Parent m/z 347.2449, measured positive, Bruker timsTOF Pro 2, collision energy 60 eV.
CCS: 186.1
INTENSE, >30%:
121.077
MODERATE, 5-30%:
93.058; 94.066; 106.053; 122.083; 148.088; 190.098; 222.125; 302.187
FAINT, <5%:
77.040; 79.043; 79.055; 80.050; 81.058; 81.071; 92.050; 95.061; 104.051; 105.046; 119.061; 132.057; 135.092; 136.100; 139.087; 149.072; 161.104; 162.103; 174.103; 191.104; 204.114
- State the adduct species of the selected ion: [M+H]+
- Exact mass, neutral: 346.2369
- What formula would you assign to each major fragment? 148.088 C8H10N3+, 121.077 C7H9N2+, 106.053 C6H6N2+
- How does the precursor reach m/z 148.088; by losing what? C11H21NO2
- What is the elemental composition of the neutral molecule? C19H30N4O2
- Identify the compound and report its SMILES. CN(C)CC1COC2(CCCC2)CN1C(=O)c1cc(N(C)C)ccn1
- Compound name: 2-{8-[(dimethylamino)methyl]-6-oxa-9-azaspiro[4.5]decane-9-carbonyl}-N,N-dimethylpyridin-4-amine
